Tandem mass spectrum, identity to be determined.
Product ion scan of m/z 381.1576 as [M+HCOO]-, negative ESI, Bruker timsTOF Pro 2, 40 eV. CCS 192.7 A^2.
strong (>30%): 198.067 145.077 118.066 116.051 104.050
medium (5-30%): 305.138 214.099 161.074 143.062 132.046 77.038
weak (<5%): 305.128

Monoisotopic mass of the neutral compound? 336.1586
Main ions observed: 198.067 C11H8N3O-, 145.077 C9H9N2-, 118.066 C8H8N-, 116.051 C8H6N-, 104.050 C7H6N-
The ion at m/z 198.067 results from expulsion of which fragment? C9H13NO3
What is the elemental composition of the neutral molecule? C19H20N4O2
What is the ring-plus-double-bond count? 12
Structural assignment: O=C(NCc1ccccc1-n1cccn1)NC(CO)c1ccccc1
